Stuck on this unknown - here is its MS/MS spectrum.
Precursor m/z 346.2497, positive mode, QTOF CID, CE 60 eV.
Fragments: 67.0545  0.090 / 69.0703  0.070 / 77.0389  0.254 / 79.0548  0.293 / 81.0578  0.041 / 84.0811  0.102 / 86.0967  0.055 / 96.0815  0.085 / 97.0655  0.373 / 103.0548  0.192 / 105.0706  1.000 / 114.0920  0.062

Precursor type [M+H]+; M(neutral) = 346.2497 - 1.0073 = 345.2424 Da.
Entry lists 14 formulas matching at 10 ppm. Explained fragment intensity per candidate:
C13H31N9S +0.3 ppm, 93%
C20H31N3O2 +2.3 ppm, 100%
C15H29F2N7 -8.2 ppm, 93%
Formula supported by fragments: C20H31N3O2, +2.3 ppm, RDBE 7.
Candidate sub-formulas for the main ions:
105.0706 C8H9+, loss of C12H23N3O2
103.0548 C8H7+, loss of C12H25N3O2
97.0655 C6H9O+, loss of C14H23N3O
84.0811 C5H10N+, loss of C15H22N2O2
79.0548 C6H7+, loss of C14H25N3O2
77.0389 C6H5+, loss of C14H27N3O2; phenyl
67.0545 C5H7+, loss of C15H25N3O2
Rough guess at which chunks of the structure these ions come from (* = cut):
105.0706 *C(C)c1ccccc1
103.0548 *C(C)c1ccccc1
97.0655 *CC1(*)CCOCC1
84.0811 *NC(C)C1CC1
The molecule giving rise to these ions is c1cccc(C(C)NC2(CNC(=O)NC(C)C3CC3)CCOCC2)c1 (C20H31N3O2).
